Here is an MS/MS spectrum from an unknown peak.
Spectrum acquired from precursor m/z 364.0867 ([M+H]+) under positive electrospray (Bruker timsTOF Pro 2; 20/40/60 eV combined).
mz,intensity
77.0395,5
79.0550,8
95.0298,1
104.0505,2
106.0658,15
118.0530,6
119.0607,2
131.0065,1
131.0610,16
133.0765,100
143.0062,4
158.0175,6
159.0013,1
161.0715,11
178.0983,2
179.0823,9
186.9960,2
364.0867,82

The [M+H]+ assignment implies a neutral mass of 364.0867 - 1.0073 = 363.0794 Da.
Accurate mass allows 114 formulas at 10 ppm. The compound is C17H15ClFN3O3 (+2.3 ppm, 11 rings plus double bonds).
Explained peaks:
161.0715 C9H9N2O+, loss of C8H7ClFNO2
158.0175 C7H6ClFN+, loss of C10H10N2O3
143.0062 C7H5ClF+, loss of C10H11N3O3
133.0765 C8H9N2+, loss of C9H7ClFNO3
118.0530 C7H6N2+, loss of C10H10ClFNO3
Parts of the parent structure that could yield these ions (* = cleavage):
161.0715 *C(=O)C1CCc2ncncc2C1
158.0175 *NC(*)c1ccc(Cl)c(F)c1
143.0062 *C(*)c1ccc(Cl)c(F)c1
133.0765 *C1CCc2ncncc2C1
This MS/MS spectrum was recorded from O=C(NC(C(=O)O)c1ccc(Cl)c(F)c1)C1CCc2ncncc2C1, which has the formula C17H15ClFN3O3.
